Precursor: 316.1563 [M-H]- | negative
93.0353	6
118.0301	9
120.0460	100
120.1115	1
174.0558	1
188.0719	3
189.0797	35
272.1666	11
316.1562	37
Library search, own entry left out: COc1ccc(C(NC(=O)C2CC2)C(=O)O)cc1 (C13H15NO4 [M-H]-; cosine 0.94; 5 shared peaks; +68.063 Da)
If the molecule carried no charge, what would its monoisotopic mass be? 317.1627
Predicted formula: C18H23NO4
Precursor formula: C18H22NO4-
Predicted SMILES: O=C(O)C1(C(=O)NCc2ccc(OC3CCCCC3)cc2)CC1
MS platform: Bruker timsTOF Pro 2
Energy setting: stepped 20/40/60 eV
CCS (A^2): 193.9
